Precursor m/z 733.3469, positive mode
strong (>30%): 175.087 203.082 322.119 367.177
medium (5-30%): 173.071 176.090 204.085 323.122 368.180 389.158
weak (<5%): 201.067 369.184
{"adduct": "[2M+H]+", "formula": "C20H22N4O3", "precursor_ion": "C40H45N8O6+", "fragments": "367.177 C20H23N4O3+; 322.119 C18H16N3O3+; 203.082 C11H11N2O2+; 175.087 C10H11N2O+; 173.071 C10H9N2O+", "groups": "amide; benzene ring; imidazole", "smiles": "CCNC(=O)c1cccc(NC(=O)Cn2c(=O)n(CC)c3ccccc32)c1", "name": "N-ethyl-3-[2-(3-ethyl-2-oxo-2,3-dihydro-1H-1,3-benzodiazol-1-yl)acetamido]benzamide", "instrument": "Bruker timsTOF Pro 2", "collision_energy": "20/40/60 eV combined", "ccs": "266.9"}
